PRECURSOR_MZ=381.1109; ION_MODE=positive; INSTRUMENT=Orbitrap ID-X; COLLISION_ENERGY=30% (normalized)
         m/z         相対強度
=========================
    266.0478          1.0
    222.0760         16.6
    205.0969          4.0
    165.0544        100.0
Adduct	[M+H]+
Formula	C17H20N2O6S
Class	Carboxylic acids and derivatives / Amino acids, peptides, and analogues
Smiles	COc1cccc(OC)c1C(=O)NC1C(=O)N2C1SC(C)(C)C2C(=O)O
Name	methicillin
Reported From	Tanacetum argenteum
